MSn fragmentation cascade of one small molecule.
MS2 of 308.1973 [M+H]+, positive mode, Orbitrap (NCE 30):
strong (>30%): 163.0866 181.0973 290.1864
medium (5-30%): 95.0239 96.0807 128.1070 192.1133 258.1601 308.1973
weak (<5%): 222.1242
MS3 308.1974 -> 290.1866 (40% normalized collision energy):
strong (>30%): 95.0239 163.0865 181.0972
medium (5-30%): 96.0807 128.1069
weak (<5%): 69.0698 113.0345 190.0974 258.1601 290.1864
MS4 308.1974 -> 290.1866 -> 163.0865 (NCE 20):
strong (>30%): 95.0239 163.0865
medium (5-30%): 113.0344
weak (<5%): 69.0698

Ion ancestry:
C16H26N3O3+ -(H2O)-> C16H24N3O2+ -(C7H13NO)-> C9H11N2O+
formula: C16H25N3O3
name: 1-(1-cyclopentyl-1H-pyrazole-3-carbonyl)-4-(methoxymethyl)piperidin-4-ol
smiles: COCC1(O)CCN(C(=O)c2ccn(C3CCCC3)n2)CC1
